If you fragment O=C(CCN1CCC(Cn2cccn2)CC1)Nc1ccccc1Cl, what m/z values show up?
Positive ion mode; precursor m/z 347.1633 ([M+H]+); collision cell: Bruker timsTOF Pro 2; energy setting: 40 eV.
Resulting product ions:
178.1346: 1000, 110.0970: 835, 135.0924: 473, 149.1081: 146, 279.1271: 81, 81.0710: 60, 182.0379: 40, 98.0971: 28, 79.0552: 26, 154.0061: 25, 82.0659: 24, 81.0456: 20
Collision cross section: 187.1
